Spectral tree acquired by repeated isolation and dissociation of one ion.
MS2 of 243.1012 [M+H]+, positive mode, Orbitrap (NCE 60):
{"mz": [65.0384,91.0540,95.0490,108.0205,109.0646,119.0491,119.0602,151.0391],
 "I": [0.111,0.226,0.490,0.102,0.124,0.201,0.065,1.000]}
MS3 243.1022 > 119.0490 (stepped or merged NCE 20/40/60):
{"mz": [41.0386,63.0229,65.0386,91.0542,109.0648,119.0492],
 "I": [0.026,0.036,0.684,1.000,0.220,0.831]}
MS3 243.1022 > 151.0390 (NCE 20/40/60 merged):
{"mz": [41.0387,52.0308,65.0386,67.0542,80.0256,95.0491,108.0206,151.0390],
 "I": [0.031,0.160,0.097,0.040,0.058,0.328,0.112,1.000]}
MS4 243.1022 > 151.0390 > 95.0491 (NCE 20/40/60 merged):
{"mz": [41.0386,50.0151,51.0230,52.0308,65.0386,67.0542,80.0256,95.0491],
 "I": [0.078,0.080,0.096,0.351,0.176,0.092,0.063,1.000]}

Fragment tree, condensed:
C15H15O3+ -(C7H8O2)-> C8H7O+
C15H15O3+ -(C7H8)-> C8H7O3+ -(C2O2)-> C6H7O+
formula	C15H14O3
smiles	c1cc(C(=O)c2ccc(OC)cc2O)ccc1C
name	Mexenone
